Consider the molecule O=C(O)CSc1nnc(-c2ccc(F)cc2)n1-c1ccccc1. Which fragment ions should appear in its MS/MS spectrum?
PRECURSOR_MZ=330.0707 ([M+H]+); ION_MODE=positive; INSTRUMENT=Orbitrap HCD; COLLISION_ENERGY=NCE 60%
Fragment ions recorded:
mz,intensity,formula
121.0447,239,
122.0399,621,
123.0239,602,
149.0166,223,
150.0245,144,
198.0712,272,
212.0744,245,
270.0497,999,C14H9FN3S+
